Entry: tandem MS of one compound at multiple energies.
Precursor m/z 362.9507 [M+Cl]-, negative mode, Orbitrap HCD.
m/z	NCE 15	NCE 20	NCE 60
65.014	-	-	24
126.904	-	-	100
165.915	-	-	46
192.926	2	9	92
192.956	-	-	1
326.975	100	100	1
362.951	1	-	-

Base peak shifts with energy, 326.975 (C10H8IN4O-) first, then 126.904 (I-) at the top of the ramp.
FORMULA	C10H9IN4O
NAME	4-iodo-N-(2-pyridinylmethyl)-1H-pyrazole-3-carboxamide
SMILES	C(NC(=O)c1[nH]ncc1I)c1ccccn1
